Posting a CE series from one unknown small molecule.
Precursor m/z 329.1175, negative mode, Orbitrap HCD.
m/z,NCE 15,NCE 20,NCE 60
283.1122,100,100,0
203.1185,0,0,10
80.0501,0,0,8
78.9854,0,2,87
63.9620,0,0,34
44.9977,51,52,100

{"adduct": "[M+HCOO]-", "fragments": "283.1122 C13H19N2O3S-, 78.9854 CH3O2S-, 63.9620 O2S-", "formula": "C13H20N2O3S", "smiles": "Cc1[nH]ccc1C(=O)N1CCCC(S(C)(=O)=O)CC1"}
